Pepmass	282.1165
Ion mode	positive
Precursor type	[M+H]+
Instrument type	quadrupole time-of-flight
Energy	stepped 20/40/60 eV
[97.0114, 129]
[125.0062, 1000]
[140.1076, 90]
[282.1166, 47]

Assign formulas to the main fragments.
140.1076 C8H14NO+, 125.0062 C6H5OS+, 97.0114 C5H5S+
Write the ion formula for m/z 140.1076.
C8H14NO+
Determine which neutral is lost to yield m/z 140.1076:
C6H6O2S
Anyone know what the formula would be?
C14H19NO3S
What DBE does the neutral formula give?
6
Please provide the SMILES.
Cc1cscc1C(=O)N1CCCCC1CCC(=O)O
